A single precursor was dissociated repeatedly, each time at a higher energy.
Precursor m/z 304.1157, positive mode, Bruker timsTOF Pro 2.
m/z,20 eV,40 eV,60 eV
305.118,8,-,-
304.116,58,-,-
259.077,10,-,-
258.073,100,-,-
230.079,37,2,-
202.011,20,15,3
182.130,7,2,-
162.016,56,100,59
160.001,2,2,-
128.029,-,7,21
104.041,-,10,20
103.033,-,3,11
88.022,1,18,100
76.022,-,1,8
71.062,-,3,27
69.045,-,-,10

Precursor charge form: [M+H]+. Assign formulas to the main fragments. 258.073 C10H16N3OS2+, 230.079 C9H16N3S2+, 202.011 C6H8N3OS2+, 162.016 C4H8N3S2+, 128.029 C4H6N3S+. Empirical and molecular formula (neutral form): C12H21N3O2S2. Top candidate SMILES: CCOC(=O)C(Sc1nnc(N(C)C)s1)C(C)(C)C.
